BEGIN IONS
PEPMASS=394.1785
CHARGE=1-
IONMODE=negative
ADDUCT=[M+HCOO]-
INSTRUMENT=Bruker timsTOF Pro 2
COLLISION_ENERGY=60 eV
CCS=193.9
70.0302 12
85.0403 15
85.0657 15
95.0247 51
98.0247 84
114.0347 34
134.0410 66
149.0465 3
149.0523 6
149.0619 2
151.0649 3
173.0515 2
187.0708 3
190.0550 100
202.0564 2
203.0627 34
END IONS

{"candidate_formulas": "C18H24FN3O3 (+0.4 ppm), C20H28ClNO2 (-1.6 ppm), C14H28F4NO2P (+2.6 ppm), C12H26F3N3O5 (-6.2 ppm); 37 CHNOPSFCl formulas within 10 ppm", "formula": "C18H24FN3O3", "smiles": "o1nc(-c2ccc(F)c(C)c2)nc1CCC(=O)NCC(O)(CC)CC"}
